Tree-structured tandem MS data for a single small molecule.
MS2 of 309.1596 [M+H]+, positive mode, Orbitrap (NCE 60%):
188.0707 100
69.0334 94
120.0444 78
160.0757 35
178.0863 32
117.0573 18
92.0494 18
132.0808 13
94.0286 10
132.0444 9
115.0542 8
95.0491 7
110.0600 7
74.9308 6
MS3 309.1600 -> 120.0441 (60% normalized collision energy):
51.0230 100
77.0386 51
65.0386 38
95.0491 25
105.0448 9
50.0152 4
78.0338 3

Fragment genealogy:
C19H21N2O2+ -(C12H15NO)-> C7H6NO+
{"formula": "C19H20N2O2", "smiles": "CCN(C(=O)c1cccc(NC(=O)C2CC2)c1)c1ccccc1"}
